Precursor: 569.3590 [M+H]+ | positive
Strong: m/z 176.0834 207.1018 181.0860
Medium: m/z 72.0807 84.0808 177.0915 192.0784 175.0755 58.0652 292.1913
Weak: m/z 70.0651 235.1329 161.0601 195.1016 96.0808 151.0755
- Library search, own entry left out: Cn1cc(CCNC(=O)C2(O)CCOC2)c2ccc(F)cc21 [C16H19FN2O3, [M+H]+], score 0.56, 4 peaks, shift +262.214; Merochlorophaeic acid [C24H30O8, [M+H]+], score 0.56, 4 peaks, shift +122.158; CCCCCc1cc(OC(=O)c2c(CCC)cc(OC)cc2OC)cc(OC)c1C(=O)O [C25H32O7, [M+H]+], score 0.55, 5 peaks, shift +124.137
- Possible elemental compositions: C33H48N2O6 (+0.9 ppm), C31H53O7P (-2.1 ppm), C42H45F (+2.1 ppm), C28H57ClN2O3S2 (+3.2 ppm); 92 CHNOPSFCl formulas within 5 ppm
- State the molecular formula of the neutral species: C33H48N2O6
- Product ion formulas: 207.1018 C12H15O3+; 181.0860 C10H13O3+; 176.0834 C11H12O2+; 84.0808 C5H10N+; 72.0807 C4H10N+
- Top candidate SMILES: COc1cc(C=CCCCN2CCCN(CCCC=Cc3cc(OC)c(OC)c(OC)c3)CC2)cc(OC)c1OC
- Instrument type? Orbitrap ID-X
- Collision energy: NCE 45
